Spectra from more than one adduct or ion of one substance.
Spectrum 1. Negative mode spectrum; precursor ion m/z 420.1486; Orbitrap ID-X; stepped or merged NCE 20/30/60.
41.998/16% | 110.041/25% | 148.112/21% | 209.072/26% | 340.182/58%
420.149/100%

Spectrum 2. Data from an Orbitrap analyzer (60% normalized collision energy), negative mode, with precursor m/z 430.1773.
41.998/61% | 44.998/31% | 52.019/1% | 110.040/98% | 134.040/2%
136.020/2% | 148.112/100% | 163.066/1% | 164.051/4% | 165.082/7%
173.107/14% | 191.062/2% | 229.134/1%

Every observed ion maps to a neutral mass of 385.1792 from 420.1486 as [M+Cl]-; 385.1791 from 430.1773 as [M+HCOO]-.
- Formula: C21H24FN3O3
- Exercise: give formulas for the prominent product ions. from the [M+Cl]- precursor, 340.182 C20H23FN3O-, 148.112 C10H14N-, 110.041 C6H5FN-, 41.998 CNO-
- Structure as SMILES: CC(C)(C)c1ccc(NC(=O)NCC2CN(c3ccc(F)cc3)C(=O)O2)cc1
